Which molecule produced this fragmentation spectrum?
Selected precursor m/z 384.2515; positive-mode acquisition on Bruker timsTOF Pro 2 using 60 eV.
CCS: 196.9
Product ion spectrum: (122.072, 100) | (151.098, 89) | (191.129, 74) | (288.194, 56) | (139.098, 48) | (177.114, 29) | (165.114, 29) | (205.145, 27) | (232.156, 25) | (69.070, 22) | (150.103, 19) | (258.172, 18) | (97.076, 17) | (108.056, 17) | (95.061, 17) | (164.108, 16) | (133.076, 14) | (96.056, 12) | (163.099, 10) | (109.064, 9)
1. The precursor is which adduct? [M+H]+
2. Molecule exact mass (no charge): 383.2434
3. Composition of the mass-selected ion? C20H30N7O+
4. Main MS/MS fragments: 288.194 C14H22N7+, 191.129 C10H15N4+, 151.098 C7H11N4+, 139.098 C6H11N4+, 122.072 C6H8N3+
5. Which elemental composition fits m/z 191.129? C10H15N4+
6. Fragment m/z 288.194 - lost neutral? C6H8O
7. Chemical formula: C20H29N7O
8. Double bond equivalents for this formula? 10
9. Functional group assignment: amide; aniline nitrogen; piperidine; pyrazole; pyrimidine
10. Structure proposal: CN(C)c1nccc(N2CCCC(c3n[nH]cc3NC(=O)C3CCCC3)C2)n1
